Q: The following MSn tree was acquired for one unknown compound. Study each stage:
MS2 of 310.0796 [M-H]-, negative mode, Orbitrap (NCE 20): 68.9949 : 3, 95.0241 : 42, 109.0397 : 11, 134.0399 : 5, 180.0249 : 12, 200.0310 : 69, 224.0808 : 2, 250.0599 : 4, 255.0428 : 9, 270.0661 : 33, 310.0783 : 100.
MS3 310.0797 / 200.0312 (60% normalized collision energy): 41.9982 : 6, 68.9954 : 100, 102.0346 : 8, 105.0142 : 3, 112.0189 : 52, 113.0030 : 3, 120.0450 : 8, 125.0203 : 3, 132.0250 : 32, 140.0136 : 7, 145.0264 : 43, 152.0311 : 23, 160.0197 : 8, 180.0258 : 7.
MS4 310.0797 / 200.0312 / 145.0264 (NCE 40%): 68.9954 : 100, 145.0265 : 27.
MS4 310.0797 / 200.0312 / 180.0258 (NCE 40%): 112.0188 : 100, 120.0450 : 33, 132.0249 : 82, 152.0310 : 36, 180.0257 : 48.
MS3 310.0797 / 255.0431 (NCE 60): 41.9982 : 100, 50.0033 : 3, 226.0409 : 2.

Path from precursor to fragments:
C14H11F3N3O2-, minus CH5F2 gives C13H6FN3O2-
formula: C14H12F3N3O2
smiles: COc1ncc(C(=O)NCc2ccccc2C(F)(F)F)cn1
name: 2-METHOXY-N-{[2-(TRIFLUOROMETHYL)PHENYL]METHYL}PYRIMIDINE-5-CARBOXAMIDE
